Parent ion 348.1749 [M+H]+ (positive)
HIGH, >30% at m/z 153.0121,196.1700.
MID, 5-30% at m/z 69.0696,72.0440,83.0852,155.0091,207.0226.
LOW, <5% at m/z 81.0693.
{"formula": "C18H25N3O2S", "fragments": "196.1700 C12H22NO+; 153.0121 C6H5N2OS+; 83.0852 C6H11+; 72.0440 C3H6NO+; 69.0696 C5H9+", "smiles": "O=C(CCn1cnc2sccc2c1=O)NCC1CCCCCCC1", "instrument": "Bruker timsTOF Pro 2", "collision_energy": "40 eV", "ccs": "191.4"}
